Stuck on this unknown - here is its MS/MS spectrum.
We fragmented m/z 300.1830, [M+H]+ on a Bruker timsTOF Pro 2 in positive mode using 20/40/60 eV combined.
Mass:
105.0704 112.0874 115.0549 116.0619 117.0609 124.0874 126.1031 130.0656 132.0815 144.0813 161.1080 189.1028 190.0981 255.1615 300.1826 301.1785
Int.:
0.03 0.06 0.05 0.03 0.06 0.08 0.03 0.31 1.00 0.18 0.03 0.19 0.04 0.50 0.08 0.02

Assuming [M+H]+, subtracting the adduct gives 300.1830 - 1.0073 = 299.1757 Da for the neutral.
15 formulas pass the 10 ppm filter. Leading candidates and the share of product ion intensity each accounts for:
C13H22FN5O2 -0.1 ppm, 67%
C14H26N3O2P -1.8 ppm, 47%
C8H23ClFN9 +2.8 ppm, 48%
C16H21N5O +3.7 ppm, 96%
C13H25N5OS -7.5 ppm, 49%
Formula C16H21N5O matches the most product ion signal (+3.7 ppm, 9 rings plus double bonds).
Annotated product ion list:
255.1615 C15H19N4+, loss of formamide (or NH3 + CO) (CH3NO)
190.0981 C10H12N3O+, loss of C6H10N2
189.1028 C11H13N2O+, loss of C5H9N3
144.0813 C10H10N+, loss of C6H12N4O
132.0815 C9H10N+, loss of C7H12N4O
130.0656 C9H8N+, loss of C7H14N4O
124.0874 C6H10N3+, loss of C10H12N2O
115.0549 C9H7+, loss of C7H15N5O
112.0874 C5H10N3+, loss of C11H12N2O
Observed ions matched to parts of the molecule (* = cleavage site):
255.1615 *C1Cc2ccccc2CN1Cc1nnc(CC)n1C
189.1028 *CN1Cc2ccccc2CC1C(N)=O
144.0813 *CN1Cc2ccccc2CC1*
132.0815 *C1Cc2ccccc2CN1*
Answer: (3S)-2-[(5-ethyl-4-methyl-4H-1,2,4-triazol-3-yl)methyl]-1,2,3,4-tetrahydroisoquinoline-3-carboxamide; C16H21N5O; CCc1nnc(CN2Cc3ccccc3CC2C(N)=O)n1C
